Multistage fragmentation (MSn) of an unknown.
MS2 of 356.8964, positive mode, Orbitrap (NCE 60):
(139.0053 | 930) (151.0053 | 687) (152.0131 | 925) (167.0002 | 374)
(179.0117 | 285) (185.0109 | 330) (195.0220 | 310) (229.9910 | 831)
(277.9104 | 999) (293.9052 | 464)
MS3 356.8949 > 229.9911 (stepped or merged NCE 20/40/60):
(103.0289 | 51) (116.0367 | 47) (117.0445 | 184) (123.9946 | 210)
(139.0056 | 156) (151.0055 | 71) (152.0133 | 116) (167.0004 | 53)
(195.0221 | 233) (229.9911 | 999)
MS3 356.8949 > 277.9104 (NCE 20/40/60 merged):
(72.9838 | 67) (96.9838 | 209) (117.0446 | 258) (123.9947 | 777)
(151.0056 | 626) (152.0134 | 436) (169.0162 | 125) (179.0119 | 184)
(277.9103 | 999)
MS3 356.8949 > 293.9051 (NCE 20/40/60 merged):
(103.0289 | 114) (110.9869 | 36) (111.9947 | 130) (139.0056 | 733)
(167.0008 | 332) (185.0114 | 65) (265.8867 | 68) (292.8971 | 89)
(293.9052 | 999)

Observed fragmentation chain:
C8H7ClIN2O2S+ -(I)-> C8H7ClN2O2S+
C8H7ClIN2O2S+ -(CH3O2S)-> C7H4ClIN2+
Q: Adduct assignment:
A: [M+H]+
Q: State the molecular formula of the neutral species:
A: C8H6ClIN2O2S
Q: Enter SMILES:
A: CS(=O)(=O)c1nc2cc(I)c(Cl)cc2[nH]1
